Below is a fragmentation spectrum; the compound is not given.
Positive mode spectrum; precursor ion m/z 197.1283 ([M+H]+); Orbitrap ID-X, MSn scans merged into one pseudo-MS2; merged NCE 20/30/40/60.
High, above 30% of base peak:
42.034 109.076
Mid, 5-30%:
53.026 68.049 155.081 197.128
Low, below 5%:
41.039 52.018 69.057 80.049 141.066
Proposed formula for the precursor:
C10H17N2O2+
Which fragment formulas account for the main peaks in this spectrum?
155.081 C7H11N2O2+; 109.076 C6H9N2+
What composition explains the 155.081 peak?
C7H11N2O2+
In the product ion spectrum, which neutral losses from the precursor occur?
C3H6 (propene) to 155.081
Elemental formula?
C10H16N2O2
Q: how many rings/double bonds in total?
4
Structure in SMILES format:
c1(C)c(CC(=O)O)c(C)nn1C(C)C
